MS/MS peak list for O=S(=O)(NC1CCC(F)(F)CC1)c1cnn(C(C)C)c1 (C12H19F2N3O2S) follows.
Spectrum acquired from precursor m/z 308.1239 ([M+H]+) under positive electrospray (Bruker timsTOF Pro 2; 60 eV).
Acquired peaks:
148.018 (int. 27)
130.991 (int. 56) "C3H3N2O2S+"
99.061 (int. 67) "C6H8F+"
96.081 (int. 8) "C6H10N+"
79.981 (int. 57) "H2NO2S+"
79.055 (int. 97) "C6H7+"
77.039 (int. 79)
69.045 (int. 100) "C3H5N2+"
Ion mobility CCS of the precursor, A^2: 176.3
